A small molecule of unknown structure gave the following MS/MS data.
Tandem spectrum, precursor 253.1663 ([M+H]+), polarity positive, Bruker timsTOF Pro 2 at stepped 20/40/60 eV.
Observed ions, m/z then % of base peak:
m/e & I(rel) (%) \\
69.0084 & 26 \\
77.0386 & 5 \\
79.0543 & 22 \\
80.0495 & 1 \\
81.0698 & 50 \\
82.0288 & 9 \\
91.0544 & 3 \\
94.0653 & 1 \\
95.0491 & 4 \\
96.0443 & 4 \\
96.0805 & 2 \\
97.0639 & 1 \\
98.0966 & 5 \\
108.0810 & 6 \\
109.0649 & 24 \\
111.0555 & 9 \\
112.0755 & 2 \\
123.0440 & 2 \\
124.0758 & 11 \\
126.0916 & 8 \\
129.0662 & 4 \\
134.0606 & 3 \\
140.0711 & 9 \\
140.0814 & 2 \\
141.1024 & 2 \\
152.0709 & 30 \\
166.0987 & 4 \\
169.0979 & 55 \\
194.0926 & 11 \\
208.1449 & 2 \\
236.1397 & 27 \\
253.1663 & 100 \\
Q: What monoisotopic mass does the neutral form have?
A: 252.1586
Q: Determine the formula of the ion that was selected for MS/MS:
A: C12H21N4O2+
Q: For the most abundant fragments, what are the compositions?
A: 236.1397 C12H18N3O2+; 81.0698 C6H9+; 69.0084 C2HN2O+
Q: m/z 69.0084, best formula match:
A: C2HN2O+
Q: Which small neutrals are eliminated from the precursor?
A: H3N (ammonia) to 236.1397
Q: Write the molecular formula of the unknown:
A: C12H20N4O2
Q: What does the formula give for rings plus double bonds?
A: 5
Q: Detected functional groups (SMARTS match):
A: amide, aniline nitrogen, piperidine
Q: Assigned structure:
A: CC(C)c1noc(N2CC(C(N)=O)CCC2C)n1
